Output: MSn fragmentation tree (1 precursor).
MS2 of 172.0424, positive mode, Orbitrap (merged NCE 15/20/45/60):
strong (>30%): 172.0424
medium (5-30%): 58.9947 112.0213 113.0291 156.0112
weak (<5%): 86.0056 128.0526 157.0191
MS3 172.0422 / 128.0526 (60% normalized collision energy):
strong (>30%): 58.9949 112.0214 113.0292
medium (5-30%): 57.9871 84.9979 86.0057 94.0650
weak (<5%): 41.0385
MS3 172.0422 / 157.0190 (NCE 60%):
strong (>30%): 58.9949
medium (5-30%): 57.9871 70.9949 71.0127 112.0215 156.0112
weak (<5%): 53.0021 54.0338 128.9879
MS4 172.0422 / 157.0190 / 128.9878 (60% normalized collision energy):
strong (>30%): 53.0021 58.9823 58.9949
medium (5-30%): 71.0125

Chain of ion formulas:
C7H10NO2S+, minus CO2 gives C6H10NS+
C7H10NO2S+, minus CH3 gives C6H7NO2S+, minus C2H4 gives C4H3NO2S+
How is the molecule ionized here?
[M+H]+
Formula:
C7H9NO2S
Give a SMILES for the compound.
c1(C(C)C)ncc(C(=O)O)s1
